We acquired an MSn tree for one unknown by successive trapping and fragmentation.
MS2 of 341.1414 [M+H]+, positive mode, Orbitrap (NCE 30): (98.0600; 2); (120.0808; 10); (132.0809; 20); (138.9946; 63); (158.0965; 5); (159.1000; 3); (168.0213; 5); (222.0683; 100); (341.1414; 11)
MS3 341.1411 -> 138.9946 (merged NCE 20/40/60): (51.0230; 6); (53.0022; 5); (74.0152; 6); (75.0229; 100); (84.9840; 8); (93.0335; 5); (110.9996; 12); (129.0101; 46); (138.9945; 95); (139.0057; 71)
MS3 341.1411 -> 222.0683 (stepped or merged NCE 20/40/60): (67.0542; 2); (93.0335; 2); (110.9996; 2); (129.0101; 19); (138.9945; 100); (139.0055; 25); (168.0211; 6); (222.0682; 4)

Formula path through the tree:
C20H22ClN2O+ -(C13H18N2)-> C7H4ClO+
C20H22ClN2O+ -(C8H9N)-> C12H13ClNO+
{"formula": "C20H21ClN2O", "smiles": "O=C(c1cccc(Cl)c1)N1CCC(N2CCc3ccccc32)CC1", "name": "1-[1-(3-CHLOROBENZOYL)PIPERIDIN-4-YL]-2,3-DIHYDRO-1H-INDOLE"}
